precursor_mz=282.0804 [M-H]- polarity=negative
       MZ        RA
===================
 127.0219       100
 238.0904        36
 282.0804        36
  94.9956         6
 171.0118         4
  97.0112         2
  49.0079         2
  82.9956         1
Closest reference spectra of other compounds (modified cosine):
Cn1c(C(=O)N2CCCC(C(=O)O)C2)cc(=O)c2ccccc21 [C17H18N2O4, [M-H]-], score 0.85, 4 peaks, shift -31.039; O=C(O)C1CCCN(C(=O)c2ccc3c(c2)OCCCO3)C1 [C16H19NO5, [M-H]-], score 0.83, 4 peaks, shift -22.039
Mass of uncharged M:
283.0878
Elemental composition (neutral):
C13H17NO4S
Key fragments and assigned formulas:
238.0904 C12H16NO2S-; 127.0219 C6H7OS-; 94.9956 C5H3S-
Q: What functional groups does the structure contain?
carboxylic acid, amide, methoxy, piperidine, thiophene
Structure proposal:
COCc1ccsc1C(=O)N1CCCC(C(=O)O)C1
Instrument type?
Orbitrap ID-X
Energy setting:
NCE 20/30/60 merged
